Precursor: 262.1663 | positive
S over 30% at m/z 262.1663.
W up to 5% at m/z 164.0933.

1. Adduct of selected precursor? [M+H]+
2. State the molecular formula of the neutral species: C13H19N5O
3. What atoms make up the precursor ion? C13H20N5O+
4. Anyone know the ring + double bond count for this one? 7
5. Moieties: imidazole, pyrimidine
6. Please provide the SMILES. C1CCC(Cn2cnc3c(N(C)C)ncnc32)CO1
7. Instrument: Orbitrap ID-X
8. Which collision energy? 20% (normalized)
